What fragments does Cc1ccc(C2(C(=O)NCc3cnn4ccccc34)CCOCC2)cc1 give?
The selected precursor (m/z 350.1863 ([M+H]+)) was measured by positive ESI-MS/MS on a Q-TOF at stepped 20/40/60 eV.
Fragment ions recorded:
m/z 131.0611 100; 119.0611 6; 104.0505 14; 78.0349 3
